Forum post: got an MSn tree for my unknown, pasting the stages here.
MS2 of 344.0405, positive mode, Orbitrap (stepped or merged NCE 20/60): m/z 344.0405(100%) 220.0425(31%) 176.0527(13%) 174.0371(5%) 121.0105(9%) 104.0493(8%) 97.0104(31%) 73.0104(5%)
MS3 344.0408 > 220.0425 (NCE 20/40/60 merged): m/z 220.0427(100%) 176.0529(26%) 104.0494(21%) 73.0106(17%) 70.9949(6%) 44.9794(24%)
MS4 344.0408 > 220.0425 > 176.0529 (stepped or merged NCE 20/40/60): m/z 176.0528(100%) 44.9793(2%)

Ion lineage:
C17H14NO3S2+ -(C6H4OS)-> C11H10NO2S+ -(CO2)-> C10H10NS+
{"adduct": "[M+H]+", "formula": "C17H13NO3S2", "smiles": "Cc1nc(-c2ccccc2)sc1C(=O)OCC(=O)c1cccs1"}
